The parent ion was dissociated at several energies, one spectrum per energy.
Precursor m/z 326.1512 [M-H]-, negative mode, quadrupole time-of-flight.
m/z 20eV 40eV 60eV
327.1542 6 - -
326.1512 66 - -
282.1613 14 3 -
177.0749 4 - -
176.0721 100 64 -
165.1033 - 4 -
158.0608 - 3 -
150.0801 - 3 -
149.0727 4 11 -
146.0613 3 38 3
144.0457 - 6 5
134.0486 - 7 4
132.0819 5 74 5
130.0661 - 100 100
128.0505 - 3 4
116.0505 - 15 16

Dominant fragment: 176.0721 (C10H10NO2-) at low energy, 130.0661 (C9H8N-) at high energy.
Fragment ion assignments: 282.1613 C17H20N3O-; 176.0721 C10H10NO2-; 149.0727 C8H9N2O-; 146.0613 C9H8NO-; 132.0819 C9H10N-; 130.0661 C9H8N-; 116.0505 C8H6N-
Formula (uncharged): C18H21N3O3
Structure, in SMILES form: Cc1nn(C)c(C)c1CC(=O)N1CC(CC(=O)O)c2ccccc21
Compound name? 2-{1-[2-(1,3,5-trimethyl-1H-pyrazol-4-yl)acetyl]-2,3-dihydro-1H-indol-3-yl}acetic acid
